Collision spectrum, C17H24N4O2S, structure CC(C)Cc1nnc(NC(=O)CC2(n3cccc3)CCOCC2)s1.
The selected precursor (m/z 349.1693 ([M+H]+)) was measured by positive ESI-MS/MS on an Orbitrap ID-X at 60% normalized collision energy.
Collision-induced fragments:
> 30 %: 158.075	184.054
5–30 %: 68.049	75.001	84.081	94.029	116.053	120.081	141.048	150.091	192.102
≤ 5 %: 57.070	69.070	79.054	97.065	119.049	125.060	142.007
